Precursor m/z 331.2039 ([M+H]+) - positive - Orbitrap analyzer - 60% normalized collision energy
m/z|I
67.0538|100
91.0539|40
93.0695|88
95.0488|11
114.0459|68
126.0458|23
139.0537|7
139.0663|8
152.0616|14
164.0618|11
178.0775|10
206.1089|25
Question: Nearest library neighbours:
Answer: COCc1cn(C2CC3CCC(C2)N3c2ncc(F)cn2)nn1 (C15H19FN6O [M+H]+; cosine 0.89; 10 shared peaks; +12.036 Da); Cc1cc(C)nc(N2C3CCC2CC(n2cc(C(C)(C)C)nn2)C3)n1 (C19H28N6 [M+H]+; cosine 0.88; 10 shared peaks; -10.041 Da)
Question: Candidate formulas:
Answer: C17H23FN6 (-0.6 ppm), C17H31O4P (+1.9 ppm), C14H24F2N6O (-4.1 ppm); 12 CHNOPSFCl formulas within 5 ppm
Question: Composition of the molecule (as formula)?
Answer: C17H23FN6
Question: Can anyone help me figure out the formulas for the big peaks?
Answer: 114.0459 C4H5FN3+; 93.0695 C7H9+; 67.0538 C5H7+
Question: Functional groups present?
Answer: piperidine, pyrrolidine, pyrimidine, aryl fluoride
Question: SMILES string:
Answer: CC(C)(C)c1cn(C2CC3CCC(C2)N3c2ncncc2F)nn1
